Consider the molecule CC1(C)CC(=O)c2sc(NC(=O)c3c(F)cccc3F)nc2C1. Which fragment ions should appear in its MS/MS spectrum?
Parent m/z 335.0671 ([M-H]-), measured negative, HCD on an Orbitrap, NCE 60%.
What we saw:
intense (above 30% of base peak) at m/z 113.020 [C6H3F2-],93.014 [C6H2F-].
moderate (5-30%) at m/z 299.029 [C15H8FN2O2S-],57.975,191.008 [C9H4FN2S-].
faint (below 5%) at m/z 273.050 [C14H10FN2OS-],239.062,151.997.
